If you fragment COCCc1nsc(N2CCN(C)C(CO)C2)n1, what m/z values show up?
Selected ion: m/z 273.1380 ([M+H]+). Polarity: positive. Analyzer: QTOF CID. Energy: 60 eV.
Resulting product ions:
# Big peaks (>30%)
97.077 [C5H9N2+] 94.066 [C6H8N+] 86.006 82.066 [C5H8N+] 113.018 [C4H5N2S+]
# Mid-size peaks (5-30%)
101.017 [C3H5N2S+] 83.061 [C4H7N2+] 82.053 [C4H6N2+] 74.006 81.045 [C4H5N2+] 80.050 [C5H6N+] 81.057 [C5H7N+] 100.022 96.069 [C5H8N2+] 127.033 [C5H7N2S+] 140.028 [C5H6N3S+]
Collision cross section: 158.3
